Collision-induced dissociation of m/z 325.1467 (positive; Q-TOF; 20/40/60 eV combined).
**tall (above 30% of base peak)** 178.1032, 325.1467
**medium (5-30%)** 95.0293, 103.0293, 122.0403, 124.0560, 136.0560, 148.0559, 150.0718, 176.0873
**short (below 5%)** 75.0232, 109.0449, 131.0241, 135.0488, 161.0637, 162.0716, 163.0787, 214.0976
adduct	[M+H]+
formula	C18H17FN4O
smiles	N#Cc1ccc(C(=O)NC2CCCN(c3cccc(F)c3)C2)nc1
